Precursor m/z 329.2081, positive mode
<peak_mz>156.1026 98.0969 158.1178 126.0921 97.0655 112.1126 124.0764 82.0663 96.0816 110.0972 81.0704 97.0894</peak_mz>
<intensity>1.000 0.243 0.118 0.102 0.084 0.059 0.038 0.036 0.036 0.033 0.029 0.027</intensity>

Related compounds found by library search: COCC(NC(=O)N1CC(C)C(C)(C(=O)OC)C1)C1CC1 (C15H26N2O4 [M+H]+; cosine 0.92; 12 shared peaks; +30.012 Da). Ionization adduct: [M+H]+. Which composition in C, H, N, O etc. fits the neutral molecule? C16H28N2O5. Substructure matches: ester, methoxy, urea, pyrrolidine. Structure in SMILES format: COC(=O)C1(C)CN(C(=O)NCC2(OC)CCOCC2)CC1C. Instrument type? Bruker timsTOF Pro 2. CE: 40 eV. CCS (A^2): 180.2.
